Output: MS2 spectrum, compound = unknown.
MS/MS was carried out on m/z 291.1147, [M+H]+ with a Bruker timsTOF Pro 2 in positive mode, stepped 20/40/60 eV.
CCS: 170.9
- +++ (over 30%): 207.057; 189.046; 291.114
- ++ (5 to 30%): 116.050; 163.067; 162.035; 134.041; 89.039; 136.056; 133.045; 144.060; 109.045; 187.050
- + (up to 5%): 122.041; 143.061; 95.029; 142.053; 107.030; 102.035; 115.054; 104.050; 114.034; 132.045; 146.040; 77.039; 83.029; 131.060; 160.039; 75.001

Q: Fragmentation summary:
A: 207.057 C10H8FN2O2+, 189.046 C10H6FN2O+, 187.050 C10H7N2O2+, 163.067 C9H8FN2+, 109.045 C7H6F+
Q: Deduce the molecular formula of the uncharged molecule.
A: C15H15FN2O3
Q: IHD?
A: 9
Q: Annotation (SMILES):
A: O=C(OC1CCOCC1)c1c[nH]nc1-c1ccccc1F
